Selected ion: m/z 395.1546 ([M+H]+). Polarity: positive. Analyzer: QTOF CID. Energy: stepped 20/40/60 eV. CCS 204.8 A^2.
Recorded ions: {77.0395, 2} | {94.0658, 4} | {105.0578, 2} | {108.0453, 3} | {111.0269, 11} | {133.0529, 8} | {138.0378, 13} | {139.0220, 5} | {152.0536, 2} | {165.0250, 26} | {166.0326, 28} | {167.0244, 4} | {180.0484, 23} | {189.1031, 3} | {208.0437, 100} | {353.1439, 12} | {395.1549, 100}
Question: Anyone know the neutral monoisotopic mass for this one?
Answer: 394.1463
Question: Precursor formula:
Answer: C21H23N4O2S+
Question: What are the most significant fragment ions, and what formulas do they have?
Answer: 353.1439 C19H21N4OS+, 208.0437 C10H10NO2S+, 180.0484 C9H10NOS+, 166.0326 C8H8NOS+, 138.0378 C7H8NS+
Question: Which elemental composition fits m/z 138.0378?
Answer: C7H8NS+
Question: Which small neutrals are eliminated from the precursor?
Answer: C2H2O (ketene) to 353.1439
Question: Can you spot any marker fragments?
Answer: 77.0395 = phenyl
Question: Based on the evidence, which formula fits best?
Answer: C21H22N4O2S
Question: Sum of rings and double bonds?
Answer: 13
Question: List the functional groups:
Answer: amide, thioether, benzene ring, pyrazole
Question: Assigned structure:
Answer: CSc1cc(C(=O)Nc2cc(-c3ccccc3C)nn2C)ccc1NC(C)=O
